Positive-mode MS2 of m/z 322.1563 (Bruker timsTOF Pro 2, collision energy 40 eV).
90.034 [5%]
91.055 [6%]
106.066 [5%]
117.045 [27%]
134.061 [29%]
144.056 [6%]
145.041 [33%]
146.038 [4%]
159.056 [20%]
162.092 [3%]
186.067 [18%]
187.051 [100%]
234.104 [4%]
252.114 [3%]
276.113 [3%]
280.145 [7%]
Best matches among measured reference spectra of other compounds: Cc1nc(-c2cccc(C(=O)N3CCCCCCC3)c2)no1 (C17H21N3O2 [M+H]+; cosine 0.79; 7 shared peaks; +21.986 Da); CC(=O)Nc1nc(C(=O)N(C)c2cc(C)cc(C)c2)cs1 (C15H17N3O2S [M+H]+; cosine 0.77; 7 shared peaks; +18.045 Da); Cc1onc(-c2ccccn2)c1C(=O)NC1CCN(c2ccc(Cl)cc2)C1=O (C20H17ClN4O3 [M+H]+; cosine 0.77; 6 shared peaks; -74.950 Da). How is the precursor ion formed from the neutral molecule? [M+H]+. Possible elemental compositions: C8H22ClF2N7O2 (-0.4 ppm), C9H20FN9OS (-1.7 ppm), C19H19N3O2 (+4.0 ppm), C16H23ClF3N (+6.0 ppm), C14H17F2N7 (-7.2 ppm); 32 CHNOPSFCl formulas within 10 ppm. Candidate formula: C19H19N3O2. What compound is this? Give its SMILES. c1(C)nc(-c2cccc(C(=O)N(CC)c3ccccc3C)c2)no1.
